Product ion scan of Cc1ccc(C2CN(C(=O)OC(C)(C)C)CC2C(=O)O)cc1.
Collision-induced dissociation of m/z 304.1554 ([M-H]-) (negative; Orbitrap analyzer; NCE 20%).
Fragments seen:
41.9980 8 CNO-
73.0653 3 C4H9O-
204.1020 15
304.1544 100 C17H22NO4-
